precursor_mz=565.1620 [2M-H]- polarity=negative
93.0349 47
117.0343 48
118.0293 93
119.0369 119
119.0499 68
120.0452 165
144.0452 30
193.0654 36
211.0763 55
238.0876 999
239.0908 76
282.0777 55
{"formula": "C16H13NO4", "fragments": "282.0777 C16H12NO4-; 238.0876 C15H12NO2-; 193.0654 C14H9O-; 120.0452 C7H6NO-; 119.0499 C8H7O-; 118.0293 C7H4NO-; 117.0343 C8H5O-; 93.0349 C6H5O-", "smiles": "O=C(O)c1cccc(C(=O)NC2COc3ccccc32)c1", "instrument": "Bruker timsTOF Pro 2", "collision_energy": "60 eV", "ccs": "230.7"}
